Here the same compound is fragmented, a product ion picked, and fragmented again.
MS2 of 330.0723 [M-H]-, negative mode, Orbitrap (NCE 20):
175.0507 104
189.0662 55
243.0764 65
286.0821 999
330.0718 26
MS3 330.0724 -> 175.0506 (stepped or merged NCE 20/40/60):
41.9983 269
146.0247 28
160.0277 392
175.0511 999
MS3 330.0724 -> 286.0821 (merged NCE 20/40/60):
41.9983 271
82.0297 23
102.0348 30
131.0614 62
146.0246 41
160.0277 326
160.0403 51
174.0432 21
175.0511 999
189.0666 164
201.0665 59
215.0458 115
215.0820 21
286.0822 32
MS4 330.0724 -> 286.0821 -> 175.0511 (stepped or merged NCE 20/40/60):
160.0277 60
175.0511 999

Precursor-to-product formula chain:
C15H12N3O6- -(C6H5NO4)-> C9H7N2O2-
C15H12N3O6- -(CO2)-> C14H12N3O4- -(C5H5NO2)-> C9H7N2O2-
formula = C15H13N3O6
smiles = O=C(O)CNc1cccc2c1C(=O)N(C1CCC(=O)NC1=O)C2=O
name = Thalidomide-NH-CH2-COOH
